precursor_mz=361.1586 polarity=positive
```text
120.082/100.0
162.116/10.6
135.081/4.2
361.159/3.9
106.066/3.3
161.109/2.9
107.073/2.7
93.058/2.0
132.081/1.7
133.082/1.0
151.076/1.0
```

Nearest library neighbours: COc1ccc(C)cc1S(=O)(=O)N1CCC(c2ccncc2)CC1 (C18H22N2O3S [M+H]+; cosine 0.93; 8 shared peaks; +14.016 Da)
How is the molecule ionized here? [M+H]+
Deduce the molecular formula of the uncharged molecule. C19H24N2O3S
functional_groups: methoxy, sulfonamide, benzene ring, pyridine, piperidine
Proposed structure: COc1cc(C)c(S(=O)(=O)N2CCC(c3ccncc3)CC2)cc1C
Instrument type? Bruker timsTOF Pro 2
Which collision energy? 40 eV
CCS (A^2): 194.3
